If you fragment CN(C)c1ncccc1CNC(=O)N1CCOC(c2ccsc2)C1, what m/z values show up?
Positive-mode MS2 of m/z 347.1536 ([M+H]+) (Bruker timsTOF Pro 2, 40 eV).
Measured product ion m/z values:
(135.092, 100) C8H11N2+|(123.092, 27) C7H11N2+|(92.050, 19) C6H6N+|(178.098, 11) C9H12N3O+|(196.043, 6) C9H10NO2S+
Ion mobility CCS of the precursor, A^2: 186.0
